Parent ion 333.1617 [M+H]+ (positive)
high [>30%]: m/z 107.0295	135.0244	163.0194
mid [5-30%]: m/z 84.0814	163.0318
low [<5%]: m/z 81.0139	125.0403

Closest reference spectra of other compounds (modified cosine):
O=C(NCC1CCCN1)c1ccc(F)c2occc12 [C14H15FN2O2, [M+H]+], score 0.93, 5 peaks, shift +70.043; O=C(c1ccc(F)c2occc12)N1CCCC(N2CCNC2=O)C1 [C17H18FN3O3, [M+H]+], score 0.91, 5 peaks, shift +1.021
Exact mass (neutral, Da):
332.1536
Which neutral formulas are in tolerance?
C20H25ClO2 (+0.3 ppm), C18H21FN2O3 (+2.4 ppm), C13H19F3N6O (-8.5 ppm), C23H21FO (-9.7 ppm); 54 CHNOPSFCl formulas within 10 ppm
Molecular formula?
C18H21FN2O3
Are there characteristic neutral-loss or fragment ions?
84.0814 = tetrahydropyridinium (piperidine type)
What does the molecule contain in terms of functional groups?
amide, benzene ring, piperidine, furan, aryl fluoride
Structural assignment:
o1ccc2c(C(=O)N3CCCCC3CC(=O)NCC)ccc(F)c12
MS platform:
Bruker timsTOF Pro 2
Collision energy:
60 eV
Collision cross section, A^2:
176.4
